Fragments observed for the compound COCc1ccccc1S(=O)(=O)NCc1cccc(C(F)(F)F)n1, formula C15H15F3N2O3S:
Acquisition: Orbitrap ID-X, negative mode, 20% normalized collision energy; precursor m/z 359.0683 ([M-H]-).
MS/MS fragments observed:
* picco 359.0676: 100
* picco 185.0273: 8
* picco 263.0793: 4
* picco 64.9697: 2
